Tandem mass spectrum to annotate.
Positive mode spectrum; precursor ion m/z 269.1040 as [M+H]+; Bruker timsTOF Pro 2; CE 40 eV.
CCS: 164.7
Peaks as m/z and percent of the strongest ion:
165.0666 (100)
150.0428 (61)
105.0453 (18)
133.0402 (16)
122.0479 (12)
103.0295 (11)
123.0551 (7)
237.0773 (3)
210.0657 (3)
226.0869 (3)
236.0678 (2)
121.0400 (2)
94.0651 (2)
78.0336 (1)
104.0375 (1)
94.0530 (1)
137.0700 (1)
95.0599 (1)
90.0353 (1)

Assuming [M+H]+, subtracting the adduct gives 269.1040 - 1.0073 = 268.0967 Da for the neutral.
Elemental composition C14H12N4O2 (+2.6 ppm, RDBE 11), picked from 21 formulas within 10 ppm.
Assigned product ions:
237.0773 C13H9N4O+, loss of methanol (CH4O)
210.0657 C12H8N3O+, loss of C2H5NO
165.0666 C8H9N2O2+, loss of C6H4N2
150.0428 C7H6N2O2+, loss of C7H7N2
133.0402 C7H5N2O+, loss of C7H8N2O
123.0551 C6H7N2O+, loss of C8H6N2O
122.0479 C6H6N2O+, loss of C8H7N2O
105.0453 C6H5N2+, loss of C8H8N2O2
103.0295 C6H3N2+, loss of C8H10N2O2
Fragment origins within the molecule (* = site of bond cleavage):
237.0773 *c1ccc(NC(=O)c2ccc(C#N)cn2)c(C)n1
210.0657 *c1ccc(C(=O)Nc2ccc(*)nc2C)nc1
165.0666 *C(=O)Nc1ccc(OC)nc1C
133.0402 *C(=O)c1ccc(C#N)cn1
Record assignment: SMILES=COc1ccc(NC(=O)c2ccc(C#N)cn2)c(C)n1; formula=C14H12N4O2
